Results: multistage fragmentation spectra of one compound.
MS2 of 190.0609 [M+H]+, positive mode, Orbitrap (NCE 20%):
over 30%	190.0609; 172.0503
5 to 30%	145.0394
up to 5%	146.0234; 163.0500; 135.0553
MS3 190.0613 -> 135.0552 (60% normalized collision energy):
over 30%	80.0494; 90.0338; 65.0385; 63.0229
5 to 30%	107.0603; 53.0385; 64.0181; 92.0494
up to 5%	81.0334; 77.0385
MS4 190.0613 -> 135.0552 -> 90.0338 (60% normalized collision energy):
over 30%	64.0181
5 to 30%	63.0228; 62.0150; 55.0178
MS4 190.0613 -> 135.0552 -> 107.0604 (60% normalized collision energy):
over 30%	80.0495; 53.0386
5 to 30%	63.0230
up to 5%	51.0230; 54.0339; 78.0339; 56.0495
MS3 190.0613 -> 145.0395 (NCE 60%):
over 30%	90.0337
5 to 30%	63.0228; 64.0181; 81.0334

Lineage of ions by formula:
C9H8N3O2+ -(C2HNO)-> C7H7N2O+ -(CH3NO)-> C6H4N+
C9H8N3O2+ -(C2HNO)-> C7H7N2O+ -(CO)-> C6H7N2+
C9H8N3O2+ -(CH3NO)-> C8H5N2O+
Best-fit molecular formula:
C9H7N3O2
Structure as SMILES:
O=C(O)c1ccccc1-n1cncn1
